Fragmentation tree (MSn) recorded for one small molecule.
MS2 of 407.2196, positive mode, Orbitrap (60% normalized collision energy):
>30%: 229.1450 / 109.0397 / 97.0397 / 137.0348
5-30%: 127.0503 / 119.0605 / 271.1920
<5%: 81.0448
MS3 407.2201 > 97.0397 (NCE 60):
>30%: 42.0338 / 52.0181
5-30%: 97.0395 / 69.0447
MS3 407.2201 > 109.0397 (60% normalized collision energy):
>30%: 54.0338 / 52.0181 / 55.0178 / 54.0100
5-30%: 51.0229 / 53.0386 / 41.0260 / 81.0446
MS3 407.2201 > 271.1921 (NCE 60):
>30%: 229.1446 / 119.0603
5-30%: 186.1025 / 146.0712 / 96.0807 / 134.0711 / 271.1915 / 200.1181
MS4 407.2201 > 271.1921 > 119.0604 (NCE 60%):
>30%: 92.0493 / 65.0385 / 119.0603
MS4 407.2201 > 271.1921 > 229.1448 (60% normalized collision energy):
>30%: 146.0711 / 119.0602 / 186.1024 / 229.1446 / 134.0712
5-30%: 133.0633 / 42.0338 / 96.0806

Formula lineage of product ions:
C22H27N6O2+ -(C18H22N4O)-> C4H5N2O+
C22H27N6O2+ -(C17H22N4O)-> C5H5N2O+
C22H27N6O2+ -(C6H4N2O2)-> C16H23N4+ -(C9H16N2)-> C7H7N2+
C22H27N6O2+ -(C6H4N2O2)-> C16H23N4+ -(C3H6)-> C13H17N4+
ADDUCT: [M+H]+
FORMULA: C22H26N6O2
SMILES: CC(C)n1c(N2CC3CN(C(=O)Cn4ncccc4=O)CC3C2)nc2ccccc21
